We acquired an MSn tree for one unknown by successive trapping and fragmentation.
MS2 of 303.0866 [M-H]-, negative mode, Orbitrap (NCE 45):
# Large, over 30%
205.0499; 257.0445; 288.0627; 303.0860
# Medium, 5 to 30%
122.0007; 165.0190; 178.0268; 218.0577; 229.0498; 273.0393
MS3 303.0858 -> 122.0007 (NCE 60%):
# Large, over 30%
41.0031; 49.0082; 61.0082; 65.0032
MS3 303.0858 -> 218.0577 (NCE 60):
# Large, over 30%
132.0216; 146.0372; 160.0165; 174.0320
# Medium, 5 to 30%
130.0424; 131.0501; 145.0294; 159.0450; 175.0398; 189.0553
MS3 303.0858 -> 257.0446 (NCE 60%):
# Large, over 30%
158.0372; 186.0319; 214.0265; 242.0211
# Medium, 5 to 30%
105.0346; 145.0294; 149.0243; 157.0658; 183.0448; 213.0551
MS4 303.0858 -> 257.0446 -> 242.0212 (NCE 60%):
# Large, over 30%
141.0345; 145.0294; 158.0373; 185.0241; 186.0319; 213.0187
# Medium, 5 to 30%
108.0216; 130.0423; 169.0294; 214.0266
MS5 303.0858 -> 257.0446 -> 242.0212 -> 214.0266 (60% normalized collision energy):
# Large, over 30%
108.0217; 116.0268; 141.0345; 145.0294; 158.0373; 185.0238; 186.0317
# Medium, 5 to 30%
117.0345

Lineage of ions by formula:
C16H15O6- -(C10H13O3)-> C6H2O3-
C16H15O6- -(C4H5O2)-> C12H10O4-
C16H15O6- -(C2H6O)-> C14H9O5- -(CH3)-> C13H6O5- -(CO)-> C12H6O4-
{"formula": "C16H16O6", "smiles": "COC1=CC(=O)CC(C)C12Oc1cc(OC)cc(O)c1C2=O", "name": "4-Hydroxy-2',6-dimethoxy-6'-methyl-3H,4'H-spiro[1-benzofuran-2,1'-cyclohex[2]ene]-3,4'-dione"}
